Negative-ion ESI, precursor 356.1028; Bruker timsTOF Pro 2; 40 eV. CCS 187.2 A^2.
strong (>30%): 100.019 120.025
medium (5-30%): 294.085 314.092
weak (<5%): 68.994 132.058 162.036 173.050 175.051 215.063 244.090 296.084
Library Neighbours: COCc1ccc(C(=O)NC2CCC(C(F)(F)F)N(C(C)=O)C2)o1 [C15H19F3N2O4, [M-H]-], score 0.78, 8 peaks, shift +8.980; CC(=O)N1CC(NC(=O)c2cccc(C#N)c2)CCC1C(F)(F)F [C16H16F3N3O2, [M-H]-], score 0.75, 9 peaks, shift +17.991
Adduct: [M-H]-
Neutral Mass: 357.1100
Candidate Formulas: C16H15F4N3O2 (+0.1 ppm), C12H25FN3O2PS2 (-2.5 ppm), C15H29Cl2NS2 (-5.0 ppm), C13H24FNO5S2 (+5.8 ppm); 88 CHNOPSFCl formulas within 10 ppm
Formula: C16H15F4N3O2
Fragments: 294.085 C14H11F3N3O-, 120.025 C7H3FN-, 100.019 C7H2N-
Groups: amide; nitrile; benzene ring; piperidine; trifluoromethyl; aryl fluoride
Smiles: C1CC(NC(=O)c2ccc(F)c(C#N)c2)CN(C(C)=O)C1C(F)(F)F
